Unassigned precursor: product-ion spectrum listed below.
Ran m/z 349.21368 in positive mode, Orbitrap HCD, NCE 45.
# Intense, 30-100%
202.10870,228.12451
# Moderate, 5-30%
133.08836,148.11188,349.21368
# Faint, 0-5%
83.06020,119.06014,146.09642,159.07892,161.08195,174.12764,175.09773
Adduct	[M+H]+
Formula	C20H24N6
Groups	aniline nitrogen, benzene ring, piperazine, pyrazole, pyrimidine
Smiles	Cc1cnn(-c2cc(N3CCN(c4cccc(C)c4C)CC3)ncn2)c1
Name	4-[4-(2,3-dimethylphenyl)piperazin-1-yl]-6-(4-methyl-1H-pyrazol-1-yl)pyrimidine
